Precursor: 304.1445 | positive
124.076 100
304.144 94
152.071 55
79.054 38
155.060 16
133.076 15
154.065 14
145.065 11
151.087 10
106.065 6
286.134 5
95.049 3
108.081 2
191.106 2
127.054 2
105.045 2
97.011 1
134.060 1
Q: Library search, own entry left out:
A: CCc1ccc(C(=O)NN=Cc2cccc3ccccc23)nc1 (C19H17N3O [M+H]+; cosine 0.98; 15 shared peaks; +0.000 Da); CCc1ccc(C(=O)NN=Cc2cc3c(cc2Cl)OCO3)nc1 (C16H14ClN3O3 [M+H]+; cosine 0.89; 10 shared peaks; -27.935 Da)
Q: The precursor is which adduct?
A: [M+H]+
Q: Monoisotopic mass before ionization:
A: 303.1372
Q: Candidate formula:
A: C19H17N3O
Q: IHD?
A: 13
Q: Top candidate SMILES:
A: CCc1ccc(C(=O)NN=Cc2ccc3ccccc3c2)nc1
Q: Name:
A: 5-ethyl-N'-(2-naphthylmethylene)-2-pyridinecarbohydrazide
Q: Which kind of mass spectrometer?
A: Orbitrap ID-X
Q: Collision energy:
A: merged NCE 20/30/60
